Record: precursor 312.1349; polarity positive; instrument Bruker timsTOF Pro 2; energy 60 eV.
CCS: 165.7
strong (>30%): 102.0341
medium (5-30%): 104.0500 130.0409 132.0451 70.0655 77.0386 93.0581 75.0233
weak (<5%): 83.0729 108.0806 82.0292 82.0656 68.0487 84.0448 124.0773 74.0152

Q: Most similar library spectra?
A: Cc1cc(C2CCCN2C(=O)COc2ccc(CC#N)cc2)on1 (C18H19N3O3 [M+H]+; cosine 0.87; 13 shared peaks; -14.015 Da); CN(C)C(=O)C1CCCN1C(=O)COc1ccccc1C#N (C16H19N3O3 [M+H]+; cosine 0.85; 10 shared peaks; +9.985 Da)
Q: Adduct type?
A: [M+H]+
Q: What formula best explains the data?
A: C17H17N3O3
Q: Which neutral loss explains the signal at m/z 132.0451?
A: C9H12N2O2
Q: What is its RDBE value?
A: 11
Q: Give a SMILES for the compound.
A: Cc1cc(C2CCCN2C(=O)COc2cccc(C#N)c2)on1
